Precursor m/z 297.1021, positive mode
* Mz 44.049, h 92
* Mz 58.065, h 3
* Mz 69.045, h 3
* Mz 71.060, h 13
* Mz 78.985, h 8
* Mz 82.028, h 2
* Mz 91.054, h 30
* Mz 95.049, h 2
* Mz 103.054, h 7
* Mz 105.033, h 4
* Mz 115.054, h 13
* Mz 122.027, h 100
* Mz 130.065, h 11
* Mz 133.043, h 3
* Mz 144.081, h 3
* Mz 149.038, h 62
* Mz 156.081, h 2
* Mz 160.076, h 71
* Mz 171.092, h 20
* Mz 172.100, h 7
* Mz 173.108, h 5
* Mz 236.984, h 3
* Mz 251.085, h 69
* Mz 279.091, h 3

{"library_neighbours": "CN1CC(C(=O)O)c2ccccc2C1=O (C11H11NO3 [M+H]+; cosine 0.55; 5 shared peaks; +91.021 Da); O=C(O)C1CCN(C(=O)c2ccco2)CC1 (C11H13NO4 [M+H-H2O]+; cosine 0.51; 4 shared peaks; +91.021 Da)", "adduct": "[M+H]+", "formula": "C12H16N4O3S", "precursor_ion": "C12H17N4O3S+", "fragments": "171.092 C11H11N2+, 122.027 C3H8NO2S+, 91.054 C7H7+, 78.985 CH3O2S+, 44.049 C2H6N+", "diagnostic_ions": "91.054 = benzyl/tropylium", "groups": "alcohol; sulfonamide; benzene ring", "smiles": "CS(=O)(=O)NCCn1cc(C(O)c2ccccc2)nn1", "instrument": "Orbitrap ID-X", "collision_energy": "merged NCE 15/20/60"}
